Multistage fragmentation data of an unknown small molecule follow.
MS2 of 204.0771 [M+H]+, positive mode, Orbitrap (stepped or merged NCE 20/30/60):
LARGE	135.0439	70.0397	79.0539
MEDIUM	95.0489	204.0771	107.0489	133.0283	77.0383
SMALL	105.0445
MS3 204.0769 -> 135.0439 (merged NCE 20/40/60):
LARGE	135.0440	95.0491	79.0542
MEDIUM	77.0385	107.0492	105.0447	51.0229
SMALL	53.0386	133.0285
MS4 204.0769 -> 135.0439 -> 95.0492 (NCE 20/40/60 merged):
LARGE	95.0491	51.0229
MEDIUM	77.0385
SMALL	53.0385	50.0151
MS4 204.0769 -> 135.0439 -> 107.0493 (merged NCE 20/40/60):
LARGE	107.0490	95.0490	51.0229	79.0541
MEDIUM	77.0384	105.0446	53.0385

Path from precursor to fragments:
C10H10N3O2+ -(C2H3N3)-> C8H7O2+ -(C2O)-> C6H7O+
C10H10N3O2+ -(C2H3N3)-> C8H7O2+ -(CO)-> C7H7O+
- Neutral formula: C10H9N3O2
- 2D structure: n1cnn(Cc2ccccc2C(=O)O)c1
